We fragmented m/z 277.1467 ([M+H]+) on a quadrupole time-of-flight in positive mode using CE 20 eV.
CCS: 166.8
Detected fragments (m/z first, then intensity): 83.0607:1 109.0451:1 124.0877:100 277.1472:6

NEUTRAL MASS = 276.1386
PRECURSOR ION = C14H18FN4O+
FORMULA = C14H17FN4O
RDBE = 8
GROUPS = amide, benzene ring, pyrazole, aryl fluoride
SMILES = CC(Nc1cnn(C)c1)C(=O)NCc1ccccc1F
